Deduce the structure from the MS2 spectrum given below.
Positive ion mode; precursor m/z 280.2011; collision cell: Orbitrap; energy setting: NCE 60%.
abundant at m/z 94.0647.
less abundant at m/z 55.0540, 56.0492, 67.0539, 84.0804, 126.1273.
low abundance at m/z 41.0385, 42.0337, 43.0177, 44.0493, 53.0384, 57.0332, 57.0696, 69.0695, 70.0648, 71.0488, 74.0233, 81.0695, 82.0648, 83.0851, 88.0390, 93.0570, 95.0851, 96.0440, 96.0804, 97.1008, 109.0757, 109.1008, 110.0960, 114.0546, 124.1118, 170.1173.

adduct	[M+H]+
formula	C15H25N3O2
smiles	CCC1(CO)CCN(C(=O)NCc2cccn2C)CC1
